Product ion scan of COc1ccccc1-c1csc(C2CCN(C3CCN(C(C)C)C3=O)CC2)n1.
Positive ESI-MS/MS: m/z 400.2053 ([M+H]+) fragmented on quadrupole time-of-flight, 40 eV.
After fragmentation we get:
mz: [110.097, 192.049, 207.150, 243.072, 244.080, 258.096, 301.137, 400.207]
int: [11, 4, 11, 2, 16, 17, 100, 17]
